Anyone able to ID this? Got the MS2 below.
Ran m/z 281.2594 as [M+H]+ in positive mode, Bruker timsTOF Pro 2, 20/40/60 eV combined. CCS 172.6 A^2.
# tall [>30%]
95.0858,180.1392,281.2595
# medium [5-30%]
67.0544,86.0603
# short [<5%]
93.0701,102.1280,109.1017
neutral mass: 280.2515
formula: C17H32N2O
groups: amide; tertiary amine
name: 2-{bicyclo[2.2.1]heptan-2-yl}-N-{2-[bis(propan-2-yl)amino]ethyl}acetamide
smiles: C12CCC(C1)C(CC(=O)NCCN(C(C)C)C(C)C)C2
